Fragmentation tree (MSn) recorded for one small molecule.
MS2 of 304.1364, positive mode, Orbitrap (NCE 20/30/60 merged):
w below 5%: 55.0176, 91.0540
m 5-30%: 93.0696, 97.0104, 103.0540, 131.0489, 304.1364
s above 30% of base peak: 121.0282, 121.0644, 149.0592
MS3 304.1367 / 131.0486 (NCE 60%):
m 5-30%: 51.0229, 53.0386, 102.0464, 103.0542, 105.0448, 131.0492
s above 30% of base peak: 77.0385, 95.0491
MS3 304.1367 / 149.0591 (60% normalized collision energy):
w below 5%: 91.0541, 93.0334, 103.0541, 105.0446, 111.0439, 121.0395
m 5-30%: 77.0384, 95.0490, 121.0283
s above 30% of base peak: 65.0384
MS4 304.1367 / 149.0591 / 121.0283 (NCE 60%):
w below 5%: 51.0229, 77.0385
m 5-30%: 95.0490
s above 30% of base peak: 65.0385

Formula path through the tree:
C17H22NO2S+, minus C8H15NOS gives C9H7O+
C17H22NO2S+, minus C8H13NS gives C9H9O2+, minus C2H4 gives C7H5O2+
ADDUCT: [M+H]+
FORMULA: C17H21NO2S
SMILES: CCOc1ccccc1C(=O)NCC(C)(C)c1ccsc1
